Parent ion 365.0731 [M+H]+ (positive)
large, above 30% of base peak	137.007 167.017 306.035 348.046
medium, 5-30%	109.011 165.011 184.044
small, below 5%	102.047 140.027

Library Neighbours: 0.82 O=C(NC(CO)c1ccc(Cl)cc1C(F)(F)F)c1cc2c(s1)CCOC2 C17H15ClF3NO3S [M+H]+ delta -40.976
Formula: C17H17ClN2O3S
Neutral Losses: H3N (ammonia) to 348.046
Smiles: NC(=O)CC(NC(=O)c1cc2c(s1)CCOC2)c1cccc(Cl)c1
Name: (3R)-3-(3-chlorophenyl)-3-({4H,6H,7H-thieno[3,2-c]pyran-2-yl}formamido)propanamide
Instrument: Bruker timsTOF Pro 2
Collision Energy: stepped 20/40/60 eV
Ccs: 190.0
